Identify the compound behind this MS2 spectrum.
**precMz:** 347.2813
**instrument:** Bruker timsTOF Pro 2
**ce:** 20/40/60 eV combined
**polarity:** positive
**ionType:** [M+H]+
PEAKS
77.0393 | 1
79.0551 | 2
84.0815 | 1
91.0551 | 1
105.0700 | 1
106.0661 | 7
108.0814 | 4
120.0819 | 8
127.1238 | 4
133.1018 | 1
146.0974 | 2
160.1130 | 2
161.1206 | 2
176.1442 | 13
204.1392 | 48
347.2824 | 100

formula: C20H34N4O
smiles: Cc1c(NCC(C)(C)C)cccc1C(=O)NCC1CN(C)CCN1C
name: N-[(1,4-dimethylpiperazin-2-yl)methyl]-3-[(2,2-dimethylpropyl)amino]-2-methylbenzamide
